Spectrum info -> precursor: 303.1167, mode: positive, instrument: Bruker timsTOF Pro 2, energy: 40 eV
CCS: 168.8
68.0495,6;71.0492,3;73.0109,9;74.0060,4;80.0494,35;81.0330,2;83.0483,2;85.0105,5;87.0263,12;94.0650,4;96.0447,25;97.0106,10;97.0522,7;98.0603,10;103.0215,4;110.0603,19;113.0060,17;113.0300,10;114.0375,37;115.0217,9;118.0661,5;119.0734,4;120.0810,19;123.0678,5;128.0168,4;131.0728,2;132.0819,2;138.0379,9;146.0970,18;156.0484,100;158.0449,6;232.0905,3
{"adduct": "[M+H]+", "formula": "C16H18N2O2S", "name": "1-(2,3-dihydro-1H-indol-1-yl)-2-{[(5-methyl-1,2-oxazol-3-yl)methyl]sulfanyl}propan-1-one", "smiles": "Cc1cc(CSC(C)C(=O)N2CCc3ccccc32)no1"}
